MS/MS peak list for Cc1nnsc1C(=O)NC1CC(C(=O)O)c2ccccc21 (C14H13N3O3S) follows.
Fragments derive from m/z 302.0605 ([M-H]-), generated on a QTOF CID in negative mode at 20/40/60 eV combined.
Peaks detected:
strong (>30%): 70.997
medium (5-30%): 115.054 142.007 230.065 258.072 302.061
